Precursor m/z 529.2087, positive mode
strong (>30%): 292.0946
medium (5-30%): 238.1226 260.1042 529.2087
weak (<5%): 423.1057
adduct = [M+Na]+
formula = C32H30N2O4
precursor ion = C32H30N2NaO4+
class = Carboxylic acids and derivatives
smiles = c1(C(=O)NC(Cc2ccccc2)C(=O)OCC(Cc2ccccc2)NC(=O)c2ccccc2)ccccc1
name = Asperphenamate
instrument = Orbitrap ID-X
collision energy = NCE 30%
